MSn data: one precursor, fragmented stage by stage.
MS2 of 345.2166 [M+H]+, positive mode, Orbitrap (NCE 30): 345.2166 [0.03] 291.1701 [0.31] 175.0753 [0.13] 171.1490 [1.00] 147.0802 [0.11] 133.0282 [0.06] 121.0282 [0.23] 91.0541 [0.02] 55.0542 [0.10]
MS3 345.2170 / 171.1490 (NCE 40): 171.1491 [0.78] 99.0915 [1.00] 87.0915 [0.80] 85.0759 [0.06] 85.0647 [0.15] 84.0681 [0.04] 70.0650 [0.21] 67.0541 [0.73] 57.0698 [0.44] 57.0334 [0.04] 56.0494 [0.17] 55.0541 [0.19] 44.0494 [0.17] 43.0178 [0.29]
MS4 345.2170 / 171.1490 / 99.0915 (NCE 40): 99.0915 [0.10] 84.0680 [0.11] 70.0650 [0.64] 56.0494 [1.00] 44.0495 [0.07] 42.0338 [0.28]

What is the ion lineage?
C20H29N2O3+, minus C11H10O2 gives C9H19N2O+, minus C4H8O gives C5H11N2+
Provide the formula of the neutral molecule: C20H28N2O3. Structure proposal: C1CC1COc1ccccc1C(=O)N1CCN(C2CCOCC2)CC1.
